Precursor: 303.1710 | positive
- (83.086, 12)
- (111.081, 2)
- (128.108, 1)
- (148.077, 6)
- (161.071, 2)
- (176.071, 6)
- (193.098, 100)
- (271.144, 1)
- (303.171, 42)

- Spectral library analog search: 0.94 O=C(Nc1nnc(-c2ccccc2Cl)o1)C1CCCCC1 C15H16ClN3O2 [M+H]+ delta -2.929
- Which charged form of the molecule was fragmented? [M+H]+
- Which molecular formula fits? C17H22N2O3
- Label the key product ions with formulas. 193.098 C10H13N2O2+; 148.077 C9H10NO+; 83.086 C6H11+
- How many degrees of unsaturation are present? 8
- Any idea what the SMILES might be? COc1cc(C)ccc1OCc1noc(C2CCCCC2)n1
- Instrument: Bruker timsTOF Pro 2
- Energy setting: 20 eV
- Collision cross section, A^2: 177.4
